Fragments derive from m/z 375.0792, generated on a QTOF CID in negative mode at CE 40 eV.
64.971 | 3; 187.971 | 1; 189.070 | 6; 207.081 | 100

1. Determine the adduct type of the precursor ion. [M-H]-
2. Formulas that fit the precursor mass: C15H21ClN2O5S (+1.3 ppm), C21H16N2O3S (-4.5 ppm), C14H21F4O3PS (-5.4 ppm), C16H16N4O5S (+6.2 ppm), C15H18ClFN2O6 (+7.3 ppm); 163 CHNOPSFCl formulas within 10 ppm
3. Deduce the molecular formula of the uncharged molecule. C15H21ClN2O5S
4. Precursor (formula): C15H20ClN2O5S-
5. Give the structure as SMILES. O1CCN(CC(C)NS(=O)(=O)c2cc(Cl)cc(C(=O)O)c2C)CC1
